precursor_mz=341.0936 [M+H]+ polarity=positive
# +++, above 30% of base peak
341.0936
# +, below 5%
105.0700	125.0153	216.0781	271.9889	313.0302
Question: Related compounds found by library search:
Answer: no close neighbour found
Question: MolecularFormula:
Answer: C20H17ClO3
Question: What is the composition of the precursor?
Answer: C20H18ClO3+
Question: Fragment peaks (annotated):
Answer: 125.0153 C7H6Cl+
Question: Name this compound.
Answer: 3-[(2-chlorobenzyl)oxy]-7,8,9,10-tetrahydro-6H-benzo[c]chromen-6-one
Question: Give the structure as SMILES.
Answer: O=c1oc2cc(OCc3ccccc3Cl)ccc2c2c1CCCC2
Question: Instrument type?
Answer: Orbitrap ID-X
Question: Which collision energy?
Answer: NCE 20%
